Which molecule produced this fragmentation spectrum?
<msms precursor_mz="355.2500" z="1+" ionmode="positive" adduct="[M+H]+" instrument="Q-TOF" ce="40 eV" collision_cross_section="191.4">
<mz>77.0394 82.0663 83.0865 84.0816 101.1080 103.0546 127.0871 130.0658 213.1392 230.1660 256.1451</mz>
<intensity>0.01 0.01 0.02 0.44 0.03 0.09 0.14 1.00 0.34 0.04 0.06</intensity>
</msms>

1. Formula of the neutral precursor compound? C21H30N4O
2. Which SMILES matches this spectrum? CC(c1cccc(C#N)c1)N1CCC(NC(=O)NC2CCCCC2)CC1
